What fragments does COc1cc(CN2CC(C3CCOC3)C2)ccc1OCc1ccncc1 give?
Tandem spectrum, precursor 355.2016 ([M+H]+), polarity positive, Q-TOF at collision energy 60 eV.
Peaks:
**SHORT (≤ 5 %)** 77.0402 [C6H5+], 115.0553 [C9H7+], 142.0668 [C10H8N+], 157.0890 [C11H11N+], 166.0659 [C12H8N+], 184.0765 [C12H10NO+], 195.0686 [C13H9NO+]
**MEDIUM (5–30 %)** 135.0452 [C8H7O2+], 141.0711, 156.0816 [C11H10N+], 196.0768 [C13H10NO+]
**TALL (> 30 %)** 92.0503 [C6H6N+], 167.0738 [C12H9N+]
CCS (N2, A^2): 185.4
